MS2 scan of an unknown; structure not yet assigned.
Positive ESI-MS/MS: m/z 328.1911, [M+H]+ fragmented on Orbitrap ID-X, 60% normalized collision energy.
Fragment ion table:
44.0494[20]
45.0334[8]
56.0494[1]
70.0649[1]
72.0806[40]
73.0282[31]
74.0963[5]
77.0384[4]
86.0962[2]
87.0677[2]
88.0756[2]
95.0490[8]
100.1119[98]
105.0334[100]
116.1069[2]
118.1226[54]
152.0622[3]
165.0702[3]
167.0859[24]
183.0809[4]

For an [M+H]+ ion, the uncharged species has mass 328.1911 - 1.0073 = 327.1838 Da.
Formula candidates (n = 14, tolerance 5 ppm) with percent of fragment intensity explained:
C13H25N7OS -0.9 ppm, 84%
C20H25NO3 +1.2 ppm, 100%
C17H26FNO4 -2.3 ppm, 92%
C15H26ClN5O +3.8 ppm, 84%
C14H26N5O2P +4.3 ppm, 92%
Most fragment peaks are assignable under C20H25NO3, so it is kept (+1.2 ppm, RDBE 9).
Breaking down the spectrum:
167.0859 C13H11+, loss of C7H15NO3
118.1226 C6H16NO+, loss of C14H10O2
105.0334 C7H5O+, loss of C13H21NO2
100.1119 C6H14N+, loss of C14H12O3
74.0963 C4H12N+, loss of C16H14O3
73.0282 C3H5O2+, loss of C17H21NO
72.0806 C4H10N+, loss of C16H16O3
45.0334 C2H5O+, loss of C18H21NO2
44.0494 C2H6N+, loss of C18H20O3
We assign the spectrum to Benactyzine, formula C20H25NO3, SMILES CCN(CC)CCOC(=O)C(O)(c1ccccc1)c1ccccc1.
